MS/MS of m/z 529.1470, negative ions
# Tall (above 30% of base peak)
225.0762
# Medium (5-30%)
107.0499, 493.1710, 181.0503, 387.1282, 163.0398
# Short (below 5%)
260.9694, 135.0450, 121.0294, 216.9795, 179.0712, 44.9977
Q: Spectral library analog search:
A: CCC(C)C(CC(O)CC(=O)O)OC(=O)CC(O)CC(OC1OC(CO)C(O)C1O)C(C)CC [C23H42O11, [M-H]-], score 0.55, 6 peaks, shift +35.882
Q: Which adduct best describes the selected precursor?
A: [M+Cl]-
Q: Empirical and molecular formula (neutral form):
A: C24H30O11
Q: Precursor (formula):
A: C24H30ClO11-
Q: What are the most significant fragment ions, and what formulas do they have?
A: 493.1710 C24H29O11-; 387.1282 C17H23O10-; 225.0762 C11H13O5-; 181.0503 C9H9O4-; 107.0499 C7H7O-
Q: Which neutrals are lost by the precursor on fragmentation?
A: ClH (hydrogen chloride) to 493.1710
Q: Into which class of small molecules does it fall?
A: Carbohydrates and carbohydrate conjugates
Q: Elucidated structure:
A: CC(O)C(O)(Cc1ccc(O)cc1)C(=O)OCc1ccc(OC2OC(CO)C(O)C(O)C2O)cc1
Q: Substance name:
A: challenge-204
Q: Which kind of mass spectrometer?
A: Orbitrap ID-X
Q: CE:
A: NCE 15/20/60 merged
